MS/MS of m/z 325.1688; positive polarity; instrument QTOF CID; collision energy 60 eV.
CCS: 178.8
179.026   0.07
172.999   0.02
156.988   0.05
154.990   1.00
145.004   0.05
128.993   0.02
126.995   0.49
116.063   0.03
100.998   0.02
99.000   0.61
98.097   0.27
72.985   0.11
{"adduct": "[M+H]+", "formula": "C17H25ClN2O2", "smiles": "CNCC1CCCN(C(=O)c2cc(Cl)ccc2OC(C)C)C1"}
